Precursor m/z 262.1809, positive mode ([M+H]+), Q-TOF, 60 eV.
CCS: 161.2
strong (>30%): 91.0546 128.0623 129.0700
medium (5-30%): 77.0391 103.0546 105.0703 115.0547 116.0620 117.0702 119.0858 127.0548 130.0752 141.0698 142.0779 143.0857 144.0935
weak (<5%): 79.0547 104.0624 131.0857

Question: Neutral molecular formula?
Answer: C16H23NO2
Question: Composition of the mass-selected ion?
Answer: C16H24NO2+
Question: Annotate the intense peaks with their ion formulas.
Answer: 129.0700 C10H9+; 128.0623 C10H8+; 91.0546 C7H7+
Question: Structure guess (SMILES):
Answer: c1cc(C)c(C)cc1C1CCCN1CCCC(=O)O
